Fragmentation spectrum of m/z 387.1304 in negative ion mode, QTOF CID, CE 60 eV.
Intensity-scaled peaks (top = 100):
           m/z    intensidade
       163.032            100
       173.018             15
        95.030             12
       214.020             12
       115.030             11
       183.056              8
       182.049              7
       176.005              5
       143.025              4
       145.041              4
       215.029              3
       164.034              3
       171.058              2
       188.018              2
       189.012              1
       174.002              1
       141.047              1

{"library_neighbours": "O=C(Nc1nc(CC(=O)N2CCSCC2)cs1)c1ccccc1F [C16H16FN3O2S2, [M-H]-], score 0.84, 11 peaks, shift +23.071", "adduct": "[M-H]-", "formula": "C19H21FN4O2S", "groups": "amide, tertiary amine, benzene ring, thiazole, aryl fluoride", "smiles": "O=C(Cc1csc(NC(=O)c2ccccc2F)n1)NCCN1CC=CCC1"}
